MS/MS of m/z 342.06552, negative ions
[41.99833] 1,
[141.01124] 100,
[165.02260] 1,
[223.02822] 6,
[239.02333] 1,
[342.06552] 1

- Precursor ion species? [M-H]-
- State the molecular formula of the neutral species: C17H14ClN3O3
- Identify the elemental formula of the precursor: C17H13ClN3O3-
- Assigned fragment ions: 141.01124 C7H6ClO-
- Annotation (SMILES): Cc1cc(Cl)ccc1OCC(=O)Nc1nonc1-c1ccccc1
- MS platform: Orbitrap ID-X
- CE: NCE 30%
